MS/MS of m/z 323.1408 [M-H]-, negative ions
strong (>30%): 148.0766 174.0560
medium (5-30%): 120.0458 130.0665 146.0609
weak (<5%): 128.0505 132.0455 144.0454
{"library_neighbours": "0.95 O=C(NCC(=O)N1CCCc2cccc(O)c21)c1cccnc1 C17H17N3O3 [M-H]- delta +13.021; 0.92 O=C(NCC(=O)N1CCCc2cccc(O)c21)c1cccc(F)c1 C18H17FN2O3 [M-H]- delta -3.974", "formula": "C19H20N2O3", "fragments": "174.0560 C10H8NO2-, 148.0766 C9H10NO-, 146.0609 C9H8NO-, 130.0665 C9H8N-, 120.0458 C7H6NO-", "name": "N-[2-(8-hydroxy-1,2,3,4-tetrahydroquinolin-1-yl)-2-oxoethyl]-2-methylbenzamide", "smiles": "Cc1ccccc1C(=O)NCC(=O)N1CCCc2cccc(O)c21", "instrument": "Bruker timsTOF Pro 2", "collision_energy": "20/40/60 eV combined", "ccs": "180.6"}
